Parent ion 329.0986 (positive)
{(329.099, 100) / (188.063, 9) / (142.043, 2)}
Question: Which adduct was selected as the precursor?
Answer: [M+H]+
Question: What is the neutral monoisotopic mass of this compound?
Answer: 328.0918
Question: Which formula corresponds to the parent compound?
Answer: C12H14F2N6OS
Question: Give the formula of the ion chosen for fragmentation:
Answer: C12H15F2N6OS+
Question: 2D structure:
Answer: Cc1nsc(N2CCN(c3nc(C(F)F)cc(=O)[nH]3)CC2)n1
Question: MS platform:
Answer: Orbitrap ID-X
Question: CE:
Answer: NCE 20
